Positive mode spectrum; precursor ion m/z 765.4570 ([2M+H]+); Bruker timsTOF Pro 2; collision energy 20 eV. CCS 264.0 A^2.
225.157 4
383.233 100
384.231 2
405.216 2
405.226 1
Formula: C23H30N2O3
